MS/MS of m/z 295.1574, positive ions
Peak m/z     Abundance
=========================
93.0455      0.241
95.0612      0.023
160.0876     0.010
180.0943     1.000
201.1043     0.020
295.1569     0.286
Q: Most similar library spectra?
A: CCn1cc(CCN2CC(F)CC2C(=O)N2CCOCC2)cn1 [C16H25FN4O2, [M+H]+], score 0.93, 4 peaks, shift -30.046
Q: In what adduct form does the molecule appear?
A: [M+H]+
Q: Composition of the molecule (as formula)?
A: C14H19FN4O2
Q: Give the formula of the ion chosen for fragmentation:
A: C14H20FN4O2+
Q: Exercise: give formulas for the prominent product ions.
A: 180.0943 C9H11FN3+
Q: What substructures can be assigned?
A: amide, tertiary amine, morpholine, pyrrolidine, pyrimidine
Q: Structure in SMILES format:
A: O=C(C1CC(F)CN1Cc1cncnc1)N1CCOCC1
Q: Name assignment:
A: 4-[(2S,4R)-4-fluoro-1-[(pyrimidin-5-yl)methyl]pyrrolidine-2-carbonyl]morpholine
Q: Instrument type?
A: Bruker timsTOF Pro 2
Q: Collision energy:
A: stepped 20/40/60 eV
Q: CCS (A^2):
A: 164.1
